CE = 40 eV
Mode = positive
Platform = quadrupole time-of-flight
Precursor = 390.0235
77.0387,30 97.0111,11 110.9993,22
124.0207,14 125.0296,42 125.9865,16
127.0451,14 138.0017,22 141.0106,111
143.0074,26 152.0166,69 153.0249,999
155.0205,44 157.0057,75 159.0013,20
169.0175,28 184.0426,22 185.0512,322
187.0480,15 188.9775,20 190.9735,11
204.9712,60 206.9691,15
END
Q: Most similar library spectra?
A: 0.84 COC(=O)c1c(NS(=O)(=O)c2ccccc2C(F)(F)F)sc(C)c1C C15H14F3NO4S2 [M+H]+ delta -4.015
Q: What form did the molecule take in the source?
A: [M+H]+
Q: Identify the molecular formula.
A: C15H16ClNO5S2
Q: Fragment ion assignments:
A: 204.9712 C7H6ClO3S+; 185.0512 C8H11NO2S+; 153.0249 C7H7NOS+; 152.0166 C7H6NOS+; 141.0106 C7H6ClO+
Q: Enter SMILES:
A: COC(=O)c1c(NS(=O)(=O)c2ccc(OC)c(Cl)c2)sc(C)c1C
